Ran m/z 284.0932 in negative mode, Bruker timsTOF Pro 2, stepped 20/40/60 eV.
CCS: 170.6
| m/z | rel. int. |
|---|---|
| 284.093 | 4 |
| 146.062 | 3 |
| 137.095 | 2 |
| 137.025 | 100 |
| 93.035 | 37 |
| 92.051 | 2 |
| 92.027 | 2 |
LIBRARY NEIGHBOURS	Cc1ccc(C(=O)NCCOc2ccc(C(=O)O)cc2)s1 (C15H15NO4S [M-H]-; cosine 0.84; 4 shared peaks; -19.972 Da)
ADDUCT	[M-H]-
NEUTRAL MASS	285.1001
FORMULA	C16H15NO4
PRECURSOR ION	C16H14NO4-
FRAGMENTS	137.025 C7H5O3-; 93.035 C6H5O-
SMILES	CC(OC(=O)c1cccc(O)c1)C(=O)Nc1ccccc1
